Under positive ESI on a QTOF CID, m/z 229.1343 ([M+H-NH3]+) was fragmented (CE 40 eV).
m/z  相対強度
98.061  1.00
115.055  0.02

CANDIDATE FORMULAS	C11H20FN3O2 (-1.6 ppm), C14H19N3O (+3.1 ppm), C13H24ClNO (-4.4 ppm); 6 CHNOPSFCl formulas within 10 ppm
FORMULA	C14H19N3O
SMILES	NC1c2ccccc2CC1NC(=O)N1CCCC1
